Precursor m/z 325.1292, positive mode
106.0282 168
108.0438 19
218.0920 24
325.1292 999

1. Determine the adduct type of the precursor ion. [M+H]+
2. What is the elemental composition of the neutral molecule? C17H16N4O3
3. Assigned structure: O=C(c1cccnc1)N1CCC(c2nnc(-c3ccco3)o2)CC1
4. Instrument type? Orbitrap ID-X
5. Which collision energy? 20% (normalized)
